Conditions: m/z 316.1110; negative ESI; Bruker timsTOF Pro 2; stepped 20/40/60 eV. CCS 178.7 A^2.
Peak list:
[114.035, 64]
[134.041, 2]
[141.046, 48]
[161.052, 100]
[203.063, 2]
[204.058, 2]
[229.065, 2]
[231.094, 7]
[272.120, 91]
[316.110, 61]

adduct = [M-H]-
candidate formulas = C16H16FN3O3 (+2.2 ppm), C14H18F3N3S (+2.9 ppm), C16H19N3O2S (-4.8 ppm), C11H25ClFN3S2 (+6.4 ppm), C14H16ClN7 (+8.5 ppm); 51 CHNOPSFCl formulas within 10 ppm
formula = C16H16FN3O3
fragments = 272.120 C15H15FN3O-, 161.052 C9H6FN2-, 141.046 C9H5N2-
smiles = c1ccn(-c2ccc(C(=O)NC(C)(C(=O)O)C3CC3)cc2F)n1
name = 2-cyclopropyl-2-{[3-fluoro-4-(1H-pyrazol-1-yl)phenyl]formamido}propanoic acid
